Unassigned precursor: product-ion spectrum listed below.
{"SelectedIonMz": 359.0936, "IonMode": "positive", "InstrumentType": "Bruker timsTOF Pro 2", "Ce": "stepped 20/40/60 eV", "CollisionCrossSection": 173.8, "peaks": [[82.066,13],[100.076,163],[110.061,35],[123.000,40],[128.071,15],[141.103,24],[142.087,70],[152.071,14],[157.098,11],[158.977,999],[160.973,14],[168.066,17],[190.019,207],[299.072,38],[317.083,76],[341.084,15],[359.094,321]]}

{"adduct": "[M+H]+", "neutral_mass": "358.0851", "fragments": "317.083 C14H19Cl2N2O2+, 299.072 C14H17Cl2N2O+, 190.019 C8H10Cl2N+, 158.977 C7H5Cl2+, 142.087 C7H12NO2+, 123.000 C7H4Cl+, 110.061 C6H8NO+, 100.076 C5H10NO+", "neutral_losses": "C2H2O (ketene) to 317.083", "formula": "C16H20Cl2N2O3", "groups": "amide; alcohol; benzene ring; piperidine; aryl chloride", "smiles": "c1cc(Cl)c(CN(C)C(=O)C2(O)CCCN(C(C)=O)C2)c(Cl)c1"}
